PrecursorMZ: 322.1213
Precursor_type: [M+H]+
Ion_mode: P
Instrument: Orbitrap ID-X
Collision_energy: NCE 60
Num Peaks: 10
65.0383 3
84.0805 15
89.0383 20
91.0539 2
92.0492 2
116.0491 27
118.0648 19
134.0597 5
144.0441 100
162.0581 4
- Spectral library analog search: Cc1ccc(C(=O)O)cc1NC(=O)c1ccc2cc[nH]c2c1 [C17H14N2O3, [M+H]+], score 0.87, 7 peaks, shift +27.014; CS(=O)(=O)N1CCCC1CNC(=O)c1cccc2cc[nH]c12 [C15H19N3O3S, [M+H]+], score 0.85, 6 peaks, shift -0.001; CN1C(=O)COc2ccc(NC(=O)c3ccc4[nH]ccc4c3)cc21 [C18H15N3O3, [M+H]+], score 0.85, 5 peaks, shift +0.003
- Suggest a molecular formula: C15H19N3O3S
- Structure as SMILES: CS(=O)(=O)N1CCCC(NC(=O)c2cc3ccccc3[nH]2)C1
- What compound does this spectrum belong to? N-(1-methanesulfonylpiperidin-3-yl)-1H-indole-2-carboxamide
